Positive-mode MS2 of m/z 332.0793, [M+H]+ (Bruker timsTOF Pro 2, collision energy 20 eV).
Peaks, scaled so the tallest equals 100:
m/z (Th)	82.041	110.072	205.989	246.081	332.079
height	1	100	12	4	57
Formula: C12H12F3N5OS
Rdbe: 8
Smiles: O=C(NCCCc1nc[nH]n1)c1cccnc1SC(F)(F)F
